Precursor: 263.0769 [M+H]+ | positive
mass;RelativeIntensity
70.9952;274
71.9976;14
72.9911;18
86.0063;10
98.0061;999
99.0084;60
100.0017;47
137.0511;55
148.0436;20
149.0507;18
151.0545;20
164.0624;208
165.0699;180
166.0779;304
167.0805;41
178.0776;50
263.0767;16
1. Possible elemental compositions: C12H11FN4S (+3.0 ppm), C8H11FN4O5 (-6.6 ppm), C7H14N6OS2 (+9.8 ppm), C9H15FN4S2 (-9.9 ppm); 31 CHNOPSFCl formulas within 10 ppm
2. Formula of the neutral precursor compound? C12H11FN4S
3. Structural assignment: Cn1c(NCc2cscn2)nc2c(F)cccc21
4. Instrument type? Bruker timsTOF Pro 2
5. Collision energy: 40 eV
6. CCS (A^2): 152.9
